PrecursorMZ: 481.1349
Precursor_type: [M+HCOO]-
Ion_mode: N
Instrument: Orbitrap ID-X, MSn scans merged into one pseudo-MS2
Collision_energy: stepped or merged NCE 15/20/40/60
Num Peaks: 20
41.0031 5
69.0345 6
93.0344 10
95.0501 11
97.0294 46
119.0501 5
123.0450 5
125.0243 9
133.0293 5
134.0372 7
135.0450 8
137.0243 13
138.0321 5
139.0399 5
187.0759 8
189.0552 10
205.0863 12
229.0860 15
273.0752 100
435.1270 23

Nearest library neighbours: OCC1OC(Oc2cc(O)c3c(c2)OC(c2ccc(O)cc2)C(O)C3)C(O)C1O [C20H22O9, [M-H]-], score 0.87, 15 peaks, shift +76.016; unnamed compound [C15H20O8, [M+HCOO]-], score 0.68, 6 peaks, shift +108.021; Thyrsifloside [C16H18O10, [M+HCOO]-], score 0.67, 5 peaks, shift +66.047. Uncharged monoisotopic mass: 436.1369. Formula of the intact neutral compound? C21H24O10. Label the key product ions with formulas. 435.1270 C21H23O10-, 273.0752 C15H13O5-, 229.0860 C14H13O3-, 189.0552 C11H9O3-, 137.0243 C7H5O3-, 97.0294 C5H5O2-, 95.0501 C6H7O-, 93.0344 C6H5O-. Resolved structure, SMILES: OCC1OC(Oc2cc(O)c3c(c2)OC(c2ccc(O)cc2)C(O)C3)C(O)C(O)C1O. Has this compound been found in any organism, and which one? Wisteria floribunda.
